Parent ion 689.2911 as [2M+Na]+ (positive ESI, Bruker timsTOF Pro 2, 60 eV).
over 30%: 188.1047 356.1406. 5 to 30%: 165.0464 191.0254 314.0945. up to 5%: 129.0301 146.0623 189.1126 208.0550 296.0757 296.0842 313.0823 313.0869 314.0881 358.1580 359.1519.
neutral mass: 333.1511
precursor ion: C34H46N6NaO4S2+
fragments: 356.1406 C17H23N3NaO2S+; 191.0254 C7H8N2NaOS+; 188.1047 C10H15NNaO+; 165.0464 C6H10N2NaS+
formula: C17H23N3O2S
rdbe: 8
smiles: Cc1nc(CNC(=O)NCc2ccccc2OC(C)C)sc1C
